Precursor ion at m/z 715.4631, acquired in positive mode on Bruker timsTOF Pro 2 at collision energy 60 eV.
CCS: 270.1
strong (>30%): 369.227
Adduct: [2M+Na]+
Formula: C19H30N4O2
Precursor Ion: C38H60N8NaO4+
